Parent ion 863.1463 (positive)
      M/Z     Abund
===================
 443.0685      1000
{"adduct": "[2M+Na]+", "formula": "C22H16N2O5S", "instrument": "Bruker timsTOF Pro 2", "collision_energy": "20 eV", "ccs": "281.4"}
